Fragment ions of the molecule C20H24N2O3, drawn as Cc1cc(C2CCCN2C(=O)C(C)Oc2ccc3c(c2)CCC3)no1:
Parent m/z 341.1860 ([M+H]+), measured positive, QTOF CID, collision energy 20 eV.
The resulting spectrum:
(70.0646,15) = C4H8N+, (96.0805,2) = C6H10N+, (124.0757,2) = C7H10NO+,
(125.0831,3) = C7H11NO+, (138.0911,8) = C8H12NO+, (151.0872,2) = C8H11N2O+,
(152.0703,5), (153.1026,91) = C8H13N2O+, (161.0964,59) = C11H13O+,
(165.1025,44) = C9H13N2O+, (179.1183,100) = C10H15N2O+, (189.1020,9) = C11H13N2O+,
(193.0973,16) = C10H13N2O2+, (207.1131,41) = C11H15N2O2+, (258.1483,2) = C16H20NO2+,
(323.1755,6) = C20H23N2O2+, (341.1867,100) = C20H25N2O3+
CCS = 186.4
